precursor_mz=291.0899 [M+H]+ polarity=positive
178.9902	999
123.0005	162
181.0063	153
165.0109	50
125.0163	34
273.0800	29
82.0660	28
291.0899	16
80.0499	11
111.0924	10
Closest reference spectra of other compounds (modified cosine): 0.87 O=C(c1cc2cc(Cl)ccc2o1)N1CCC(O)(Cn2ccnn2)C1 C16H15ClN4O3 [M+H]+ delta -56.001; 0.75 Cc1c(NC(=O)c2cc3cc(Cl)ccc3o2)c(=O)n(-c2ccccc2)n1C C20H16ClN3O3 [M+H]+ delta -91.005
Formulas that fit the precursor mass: C15H15ClN2O2 (+1.4 ppm), C10H18ClF3N2S (-1.8 ppm), C11H19N2O3PS (-9.6 ppm); 52 CHNOPSFCl formulas within 10 ppm
Assigned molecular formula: C15H15ClN2O2
Informative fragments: 125.0163 = chlorobenzyl
How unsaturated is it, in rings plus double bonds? 9
Molecule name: (3aR,6aS)-2-(5-chloro-1-benzofuran-2-carbonyl)-octahydropyrrolo[3,4-c]pyrrole
Structure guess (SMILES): O=C(c1cc2cc(Cl)ccc2o1)N1CC2CNCC2C1
Which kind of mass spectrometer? Bruker timsTOF Pro 2
Which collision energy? 40 eV
CCS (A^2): 170.2
